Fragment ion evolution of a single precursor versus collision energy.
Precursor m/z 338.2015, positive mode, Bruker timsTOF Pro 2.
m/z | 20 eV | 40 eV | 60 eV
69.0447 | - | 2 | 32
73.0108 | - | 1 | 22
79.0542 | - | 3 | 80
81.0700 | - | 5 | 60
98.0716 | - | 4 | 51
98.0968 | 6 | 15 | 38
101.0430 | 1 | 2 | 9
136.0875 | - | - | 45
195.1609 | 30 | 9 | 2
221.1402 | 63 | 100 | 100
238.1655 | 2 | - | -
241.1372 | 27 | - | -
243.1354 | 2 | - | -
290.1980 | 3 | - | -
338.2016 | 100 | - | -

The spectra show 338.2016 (C16H28N5OS+) as the strongest signal at low energy, with 221.1402 (C11H17N4O+) taking its place at high energy.
Ionization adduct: [M+H]+. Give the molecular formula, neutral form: C16H27N5OS. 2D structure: CSC1(CNC(=O)N2CCCC(Cn3nc(C)nc3C)C2)CC1.
